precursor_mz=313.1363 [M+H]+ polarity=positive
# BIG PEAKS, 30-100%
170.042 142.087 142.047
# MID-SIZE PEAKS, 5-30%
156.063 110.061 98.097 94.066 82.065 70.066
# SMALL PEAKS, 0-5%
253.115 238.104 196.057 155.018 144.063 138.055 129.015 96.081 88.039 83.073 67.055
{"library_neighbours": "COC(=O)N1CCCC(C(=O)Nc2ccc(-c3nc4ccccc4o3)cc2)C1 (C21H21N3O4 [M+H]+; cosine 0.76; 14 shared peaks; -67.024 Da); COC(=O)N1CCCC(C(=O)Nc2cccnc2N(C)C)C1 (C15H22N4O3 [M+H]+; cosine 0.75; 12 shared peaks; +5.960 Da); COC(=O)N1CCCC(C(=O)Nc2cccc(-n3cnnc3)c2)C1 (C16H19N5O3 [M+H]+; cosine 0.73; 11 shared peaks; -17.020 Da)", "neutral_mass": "312.1285", "formula": "C15H18F2N2O3", "smiles": "COC(=O)N1CCCC(C(=O)N(C)c2cc(F)ccc2F)C1", "instrument": "Bruker timsTOF Pro 2", "collision_energy": "40 eV", "ccs": "165.1"}
